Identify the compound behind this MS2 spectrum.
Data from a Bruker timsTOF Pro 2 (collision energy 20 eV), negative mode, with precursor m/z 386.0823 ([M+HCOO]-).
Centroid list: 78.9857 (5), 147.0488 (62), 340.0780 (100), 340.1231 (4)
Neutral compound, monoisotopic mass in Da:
341.0852
Precursor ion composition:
C17H21ClNO5S-
Formula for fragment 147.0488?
C6H11O2S-
Which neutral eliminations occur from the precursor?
CH2O2 (formic acid from the adduct) to 340.0780
Which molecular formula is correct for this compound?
C16H20ClNO3S
Identify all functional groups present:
amide; benzene ring; aryl chloride
Assigned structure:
C1CCCC1S(=O)(=O)CC(=O)NC1CCc2cc(Cl)ccc21
